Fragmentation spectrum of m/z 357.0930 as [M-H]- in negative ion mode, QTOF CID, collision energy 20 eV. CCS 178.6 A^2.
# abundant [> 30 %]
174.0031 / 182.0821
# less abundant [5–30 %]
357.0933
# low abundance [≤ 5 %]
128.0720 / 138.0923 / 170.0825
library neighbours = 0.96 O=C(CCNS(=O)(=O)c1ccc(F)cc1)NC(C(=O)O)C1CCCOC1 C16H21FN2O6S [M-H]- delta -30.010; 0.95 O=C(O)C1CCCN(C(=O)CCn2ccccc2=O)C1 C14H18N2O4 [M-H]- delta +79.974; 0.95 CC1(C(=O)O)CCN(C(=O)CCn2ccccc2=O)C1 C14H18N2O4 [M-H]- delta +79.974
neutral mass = 358.0999
formula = C15H19FN2O5S
precursor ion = C15H18FN2O5S-
smiles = O=C(CCNS(=O)(=O)c1ccc(F)cc1)NC(CC1CC1)C(=O)O
name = 3-cyclopropyl-2-[3-(4-fluorobenzenesulfonamido)propanamido]propanoic acid
